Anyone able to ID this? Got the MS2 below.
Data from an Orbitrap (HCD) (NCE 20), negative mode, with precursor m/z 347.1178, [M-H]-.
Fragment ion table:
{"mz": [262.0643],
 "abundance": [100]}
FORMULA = C16H20N4O3S
CLASS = Pyridines and derivatives / Pyridinesulfonamides
GROUPS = aniline nitrogen, sulfonamide, urea, benzene ring, pyridine
SMILES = Cc1cccc(Nc2ccncc2S(=O)(=O)NC(=O)NC(C)C)c1
NAME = Torasemide
